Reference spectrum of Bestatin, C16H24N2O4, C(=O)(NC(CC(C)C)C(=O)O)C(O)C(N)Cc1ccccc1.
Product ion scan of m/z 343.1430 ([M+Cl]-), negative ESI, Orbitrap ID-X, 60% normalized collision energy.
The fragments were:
INTENSE [above 30% of base peak]: [130.0867 [C6H12NO2-]]
MODERATE [5-30%]: [91.0548 [C7H7-], 114.0919 [C6H12NO-], 131.0495 [C9H7O-]]
FAINT [below 5%]: [41.9981 [CNO-], 72.9926, 133.0652 [C9H9O-], 144.1025 [C7H14NO2-]]
